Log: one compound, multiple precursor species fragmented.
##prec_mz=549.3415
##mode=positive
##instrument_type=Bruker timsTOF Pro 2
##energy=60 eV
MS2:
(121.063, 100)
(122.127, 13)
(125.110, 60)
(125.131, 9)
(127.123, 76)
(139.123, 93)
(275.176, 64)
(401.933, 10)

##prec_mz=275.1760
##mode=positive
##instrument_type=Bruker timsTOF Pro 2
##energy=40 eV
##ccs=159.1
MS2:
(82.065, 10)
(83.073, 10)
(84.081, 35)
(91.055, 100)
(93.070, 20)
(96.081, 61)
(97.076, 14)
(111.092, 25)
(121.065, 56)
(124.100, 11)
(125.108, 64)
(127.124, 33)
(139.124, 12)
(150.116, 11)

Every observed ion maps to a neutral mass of 274.1671 from 549.3415 as [2M+H]+, 274.1687 from 275.1760 as [M+H]+.
1. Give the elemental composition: C16H22N2O2
2. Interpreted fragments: from the [2M+H]+ precursor, 275.176 C16H23N2O2+; 139.123 C8H15N2+; 127.123 C7H15N2+; 121.063 C8H9O+
3. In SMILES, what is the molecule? Cc1cccc(OCC(=O)N2CCN3CCCC3C2)c1
